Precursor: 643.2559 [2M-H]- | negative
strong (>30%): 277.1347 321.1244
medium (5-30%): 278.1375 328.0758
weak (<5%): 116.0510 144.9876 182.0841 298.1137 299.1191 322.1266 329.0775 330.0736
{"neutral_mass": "322.1317", "formula": "C19H18N2O3", "smiles": "CC(C)(C(=O)O)c1ccc(NC(=O)c2ccc3[nH]ccc3c2)cc1", "instrument": "Bruker timsTOF Pro 2", "collision_energy": "stepped 20/40/60 eV", "ccs": "210.5"}
